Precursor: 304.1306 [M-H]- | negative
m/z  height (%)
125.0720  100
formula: C15H19N3O4
groups: amide, methoxy, benzene ring
name: N-[4-(3,4-dimethoxyphenyl)-1,2,5-oxadiazol-3-yl]pentanamide
smiles: CCCCC(=O)Nc1nonc1-c1ccc(OC)c(OC)c1
instrument: Bruker timsTOF Pro 2
collision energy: 40 eV
ccs: 173.9
